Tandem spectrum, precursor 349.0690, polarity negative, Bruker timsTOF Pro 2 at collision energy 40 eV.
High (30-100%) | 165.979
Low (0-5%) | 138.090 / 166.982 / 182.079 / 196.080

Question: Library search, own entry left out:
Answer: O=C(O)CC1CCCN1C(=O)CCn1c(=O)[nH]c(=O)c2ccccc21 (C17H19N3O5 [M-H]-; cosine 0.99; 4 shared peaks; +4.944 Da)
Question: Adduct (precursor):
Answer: [M-H]-
Question: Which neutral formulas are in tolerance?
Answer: C10H17F3N2O6S (+1.0 ppm), C16H18N2O3S2 (+1.1 ppm), C13H20Cl2N4OS (+8.0 ppm); 127 CHNOPSFCl formulas within 10 ppm
Question: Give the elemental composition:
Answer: C16H18N2O3S2
Question: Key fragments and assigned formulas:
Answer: 165.979 C7H4NS2-
Question: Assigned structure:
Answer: O=C(O)CCC1CCCCN1C(=O)c1cnc(-c2ccsc2)s1
